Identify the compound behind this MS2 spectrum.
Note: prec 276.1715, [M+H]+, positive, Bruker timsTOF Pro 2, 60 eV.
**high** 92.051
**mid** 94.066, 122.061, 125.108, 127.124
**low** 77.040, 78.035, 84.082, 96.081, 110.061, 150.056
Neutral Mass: 275.1634
Precursor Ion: C15H22N3O2+
Fragments: 127.124 C7H15N2+; 125.108 C7H13N2+; 122.061 C7H8NO+; 94.066 C6H8N+; 92.051 C6H6N+
Formula: C15H21N3O2
Rdbe: 7
Groups: amide, tertiary amine, pyridine, pyrrolidine
Smiles: Cc1cccn(CC(=O)N2CC3CN(C)CC3C2)c1=O
